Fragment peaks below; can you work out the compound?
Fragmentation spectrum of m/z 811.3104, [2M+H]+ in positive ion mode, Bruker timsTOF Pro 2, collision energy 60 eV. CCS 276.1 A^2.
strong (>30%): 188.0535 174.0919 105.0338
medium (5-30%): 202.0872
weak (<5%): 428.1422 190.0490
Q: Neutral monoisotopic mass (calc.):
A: 405.1511
Q: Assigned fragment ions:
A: 202.0872 C12H12NO2+; 188.0535 C11H10NS+; 174.0919 C11H12NO+; 105.0338 C7H5O+
Q: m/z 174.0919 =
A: C11H12NO+
Q: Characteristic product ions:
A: 105.0338 = benzoyl
Q: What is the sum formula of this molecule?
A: C23H23N3O2S
Q: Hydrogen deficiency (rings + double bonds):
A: 14
Q: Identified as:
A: 1-benzoyl-N-{[4-(2-methyl-1,3-thiazol-4-yl)phenyl]methyl}pyrrolidine-2-carboxamide
Q: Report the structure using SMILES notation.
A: Cc1nc(-c2ccc(CNC(=O)C3CCCN3C(=O)c3ccccc3)cc2)cs1
